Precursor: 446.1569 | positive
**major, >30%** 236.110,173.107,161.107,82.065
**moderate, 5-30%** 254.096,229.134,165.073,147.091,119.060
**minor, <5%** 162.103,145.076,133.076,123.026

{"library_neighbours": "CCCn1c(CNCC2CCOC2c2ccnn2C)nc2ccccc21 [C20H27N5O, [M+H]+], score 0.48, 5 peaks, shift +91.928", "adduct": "[M+H]+", "neutral_mass": "445.1494", "candidate_formulas": "C18H24FN3O9 (-0.1 ppm), C22H27N3O3S2 (+0.5 ppm), C30H23NOS (-0.9 ppm), C10H27F3N7O5PS (+2.7 ppm), C16H24ClN7O6 (+4.4 ppm); 107 CHNOPSFCl formulas within 5 ppm", "formula": "C22H27N3O3S2", "smiles": "CC(C)Sc1ccc(CC(=O)NCCN2c3ccccc3N(C3CC3)S2(=O)=O)cc1", "instrument": "Orbitrap ID-X", "collision_energy": "30% (normalized)"}
